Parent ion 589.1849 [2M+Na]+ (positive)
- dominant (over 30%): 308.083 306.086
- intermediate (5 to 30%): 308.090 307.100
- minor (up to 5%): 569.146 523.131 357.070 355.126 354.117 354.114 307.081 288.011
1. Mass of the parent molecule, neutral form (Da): 283.0975
2. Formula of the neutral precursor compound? C14H18ClNO3
3. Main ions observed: 306.086 C14H18ClNNaO3+
4. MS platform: Bruker timsTOF Pro 2
5. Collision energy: 20 eV
6. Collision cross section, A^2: 226.0
